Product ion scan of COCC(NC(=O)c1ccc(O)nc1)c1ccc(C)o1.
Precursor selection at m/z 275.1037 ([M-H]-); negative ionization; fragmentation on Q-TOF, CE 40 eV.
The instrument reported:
(243.081,3%)
(200.071,4%) "C12H10NO2-"
(187.051,3%) "C10H7N2O2-"
(171.056,3%) "C10H7N2O-"
(136.040,6%) "C7H6NO2-"
(135.020,8%) "C6H3N2O2-"
(122.059,3%)
(121.016,29%) "C6H3NO2-"
(119.026,17%) "C6H3N2O-"
(94.030,100%) "C5H4NO-"
(93.022,65%) "C5H3NO-"
(91.031,4%) "C5H3N2-"
(81.036,2%) "C5H5O-"
Collision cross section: 175.2
